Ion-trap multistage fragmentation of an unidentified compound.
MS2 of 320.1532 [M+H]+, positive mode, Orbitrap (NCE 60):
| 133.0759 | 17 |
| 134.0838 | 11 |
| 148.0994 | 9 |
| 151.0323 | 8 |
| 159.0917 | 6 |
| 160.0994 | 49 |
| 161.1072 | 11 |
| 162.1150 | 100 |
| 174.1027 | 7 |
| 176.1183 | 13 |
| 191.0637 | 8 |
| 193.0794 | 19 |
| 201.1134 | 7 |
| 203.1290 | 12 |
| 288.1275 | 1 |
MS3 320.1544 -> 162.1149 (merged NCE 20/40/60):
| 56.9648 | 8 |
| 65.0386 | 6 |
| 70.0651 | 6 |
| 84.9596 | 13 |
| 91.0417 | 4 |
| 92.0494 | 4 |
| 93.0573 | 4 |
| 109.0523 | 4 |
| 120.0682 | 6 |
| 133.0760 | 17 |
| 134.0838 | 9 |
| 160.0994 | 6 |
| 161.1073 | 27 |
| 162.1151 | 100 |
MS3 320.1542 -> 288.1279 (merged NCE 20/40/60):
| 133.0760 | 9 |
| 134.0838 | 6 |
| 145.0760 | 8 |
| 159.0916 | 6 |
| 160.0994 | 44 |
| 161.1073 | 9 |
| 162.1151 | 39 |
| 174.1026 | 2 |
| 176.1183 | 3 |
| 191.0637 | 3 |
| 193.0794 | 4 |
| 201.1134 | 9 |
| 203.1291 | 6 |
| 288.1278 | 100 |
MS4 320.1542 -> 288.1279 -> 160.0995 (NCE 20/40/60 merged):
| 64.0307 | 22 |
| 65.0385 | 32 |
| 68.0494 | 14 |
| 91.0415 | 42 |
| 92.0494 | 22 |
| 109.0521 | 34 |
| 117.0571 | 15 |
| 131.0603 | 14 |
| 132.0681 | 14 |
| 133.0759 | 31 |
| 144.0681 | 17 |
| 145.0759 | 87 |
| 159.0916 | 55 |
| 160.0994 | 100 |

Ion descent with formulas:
C15H22N5OS+ -(C5H8N3OS)-> C10H14N2+
C15H22N5OS+ -(CH4O)-> C14H18N5S+ -(C4H6N3S)-> C10H12N2+
Molecular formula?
C15H21N5OS
Structure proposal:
COC(C)c1nsc(NCc2ccnc(N3CCCC3)c2)n1
